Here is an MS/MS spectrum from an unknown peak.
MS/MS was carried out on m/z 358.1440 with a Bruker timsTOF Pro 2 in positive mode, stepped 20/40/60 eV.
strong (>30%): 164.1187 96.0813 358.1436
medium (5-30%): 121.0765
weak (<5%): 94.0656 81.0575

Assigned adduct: [M+H]+. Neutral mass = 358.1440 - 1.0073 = 357.1367 Da.
Formula: C18H20ClN5O, +3.0 ppm, RDBE 11 (one of 71 candidates at 10 ppm).
Subformula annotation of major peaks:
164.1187 C9H14N3+, loss of C9H7ClN2O
121.0765 C7H9N2+, loss of C11H12ClN3O
96.0813 C6H10N+, loss of C12H11ClN4O
94.0656 C6H8N+, loss of C12H13ClN4O
Which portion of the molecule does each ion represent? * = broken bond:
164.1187 *CN1CCC(c2ncc[nH]2)CC1
96.0813 *CN1CCC(*)CC1
94.0656 *CN1CCC(*)CC1
On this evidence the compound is 1-{2-[3-(3-chlorophenyl)-1,2,4-oxadiazol-5-yl]ethyl}-4-(1H-imidazol-2-yl)piperidine (C18H20ClN5O), SMILES Clc1cccc(-c2noc(CCN3CCC(c4ncc[nH]4)CC3)n2)c1.
